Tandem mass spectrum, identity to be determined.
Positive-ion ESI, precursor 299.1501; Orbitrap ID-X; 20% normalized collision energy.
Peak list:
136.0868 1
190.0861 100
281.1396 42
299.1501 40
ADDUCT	[M+H]+
FORMULA	C16H18N4O2
SMILES	Cc1cnc(NCCN2Cc3ccccc3OCC2=O)nc1
